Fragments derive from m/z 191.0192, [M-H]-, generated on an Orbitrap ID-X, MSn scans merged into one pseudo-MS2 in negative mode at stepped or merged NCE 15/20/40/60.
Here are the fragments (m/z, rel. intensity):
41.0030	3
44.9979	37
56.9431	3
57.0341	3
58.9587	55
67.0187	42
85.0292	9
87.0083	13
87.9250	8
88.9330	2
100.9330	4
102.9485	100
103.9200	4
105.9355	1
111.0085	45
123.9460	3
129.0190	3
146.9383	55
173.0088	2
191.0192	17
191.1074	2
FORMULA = C6H8O7
GROUPS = carboxylic acid; alcohol
NAME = citric acid
SMILES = O=C(O)CC(O)(CC(=O)O)C(=O)O
REPORTED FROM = Caenorhabditis elegans, Aronia melanocarpa, Vaccinium macrocarpon, Punica granatum, among others
